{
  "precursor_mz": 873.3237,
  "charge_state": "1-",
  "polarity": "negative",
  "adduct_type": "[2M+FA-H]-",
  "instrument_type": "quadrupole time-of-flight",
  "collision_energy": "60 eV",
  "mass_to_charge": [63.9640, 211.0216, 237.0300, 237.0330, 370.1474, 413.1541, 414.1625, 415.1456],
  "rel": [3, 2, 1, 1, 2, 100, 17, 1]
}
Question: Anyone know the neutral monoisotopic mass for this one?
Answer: 414.1613
Question: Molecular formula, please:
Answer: C22H26N2O4S
Question: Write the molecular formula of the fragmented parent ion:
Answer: C45H53N4O10S2-
Question: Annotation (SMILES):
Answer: CC(C)c1ccc2c(c1)C1(CCO2)CC1C(=O)NCc1ccc(S(N)(=O)=O)cc1
